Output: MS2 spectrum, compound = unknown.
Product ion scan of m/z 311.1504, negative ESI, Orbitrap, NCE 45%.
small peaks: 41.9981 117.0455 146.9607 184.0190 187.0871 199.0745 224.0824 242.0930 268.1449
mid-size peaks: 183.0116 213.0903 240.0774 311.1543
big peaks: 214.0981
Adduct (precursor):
[M-H]-
Based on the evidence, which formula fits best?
C17H20N4O2
Compound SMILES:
CCc1cc(=O)nc(-c2cccc(NC(=O)C3CCCN3)c2)[nH]1
